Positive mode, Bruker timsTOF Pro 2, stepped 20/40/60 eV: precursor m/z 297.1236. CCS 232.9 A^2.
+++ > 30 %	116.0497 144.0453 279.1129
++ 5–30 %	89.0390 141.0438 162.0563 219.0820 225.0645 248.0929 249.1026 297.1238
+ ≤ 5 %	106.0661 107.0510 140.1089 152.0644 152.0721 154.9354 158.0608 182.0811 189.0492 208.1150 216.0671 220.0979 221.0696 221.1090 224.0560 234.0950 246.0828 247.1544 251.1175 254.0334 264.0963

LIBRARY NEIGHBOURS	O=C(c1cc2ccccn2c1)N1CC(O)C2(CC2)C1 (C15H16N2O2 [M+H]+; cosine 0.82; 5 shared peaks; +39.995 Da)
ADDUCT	[M+H]+
NEUTRAL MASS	296.1161
FORMULA	C17H16N2O3
PRECURSOR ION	C17H17N2O3+
FRAGMENTS	279.1129 C17H15N2O2+; 162.0563 C9H8NO2+; 144.0453 C9H6NO+; 116.0497 C8H6N+; 89.0390 C7H5+
GROUPS	amide, alcohol, methoxy, benzene ring, indole
SMILES	c1cc(NC(=O)c2cccc3cc[nH]c23)cc(CO)c1OC
NAME	N-[3-(hydroxymethyl)-4-methoxyphenyl]-1H-indole-7-carboxamide
